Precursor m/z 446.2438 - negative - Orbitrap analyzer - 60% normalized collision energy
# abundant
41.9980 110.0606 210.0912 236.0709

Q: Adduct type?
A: [M-H]-
Q: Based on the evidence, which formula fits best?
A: C27H33N3O3
Q: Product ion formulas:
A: 236.0709 C15H10NO2-, 210.0912 C14H12NO-, 110.0606 C6H8NO-, 41.9980 CNO-
Q: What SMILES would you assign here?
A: C1CN(C(=O)C2CCN(C(=O)Nc3cccc(-c4ccc5c(c4)CCO5)c3)CC2)CCC1C
